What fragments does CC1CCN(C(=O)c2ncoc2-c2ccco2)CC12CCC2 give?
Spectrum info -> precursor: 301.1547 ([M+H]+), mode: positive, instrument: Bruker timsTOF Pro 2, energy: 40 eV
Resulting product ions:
**SMALL PEAKS [0-5%]** 78.035 [C5H4N+]; 81.071 [C6H9+]
**MID-SIZE PEAKS [5-30%]** 134.025 [C7H4NO2+]
**BIG PEAKS [30-100%]** 106.030 [C6H4NO+]; 162.019 [C8H4NO3+]
CCS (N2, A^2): 166.6
